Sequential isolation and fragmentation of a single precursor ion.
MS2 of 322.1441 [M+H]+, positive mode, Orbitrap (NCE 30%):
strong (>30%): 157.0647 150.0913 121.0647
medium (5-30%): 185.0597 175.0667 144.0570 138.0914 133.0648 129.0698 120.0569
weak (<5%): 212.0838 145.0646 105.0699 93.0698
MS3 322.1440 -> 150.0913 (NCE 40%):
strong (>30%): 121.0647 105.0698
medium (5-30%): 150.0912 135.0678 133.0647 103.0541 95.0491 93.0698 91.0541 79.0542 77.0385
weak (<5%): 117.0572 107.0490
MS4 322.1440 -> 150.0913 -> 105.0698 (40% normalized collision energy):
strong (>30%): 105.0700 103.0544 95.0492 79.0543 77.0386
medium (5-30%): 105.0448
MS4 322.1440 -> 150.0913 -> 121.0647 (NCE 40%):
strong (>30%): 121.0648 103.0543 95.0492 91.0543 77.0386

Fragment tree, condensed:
C20H20NO3+ -(C11H8O2)-> C9H12NO+ -(CH3NO)-> C8H9+
C20H20NO3+ -(C11H8O2)-> C9H12NO+ -(CH3N)-> C8H9O+
Suggest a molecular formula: C20H19NO3. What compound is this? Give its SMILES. O=C(COc1ccc2ccccc2c1)NCCc1cccc(O)c1.
